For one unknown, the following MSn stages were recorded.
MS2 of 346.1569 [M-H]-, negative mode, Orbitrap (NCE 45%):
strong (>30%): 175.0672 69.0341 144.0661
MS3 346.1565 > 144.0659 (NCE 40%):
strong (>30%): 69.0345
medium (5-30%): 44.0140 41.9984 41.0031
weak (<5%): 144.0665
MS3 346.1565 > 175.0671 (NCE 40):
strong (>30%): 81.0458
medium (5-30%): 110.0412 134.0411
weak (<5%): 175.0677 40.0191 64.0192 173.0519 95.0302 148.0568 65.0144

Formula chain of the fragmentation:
C18H21FN3O3- -(C12H11FN2)-> C6H10NO3-
C18H21FN3O3- -(C8H13NO3)-> C10H8FN2-
- Formula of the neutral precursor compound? C18H22FN3O3
- What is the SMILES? Cc1c(C(C)NC(=O)C2(O)CCOCC2)cnn1-c1ccc(F)cc1
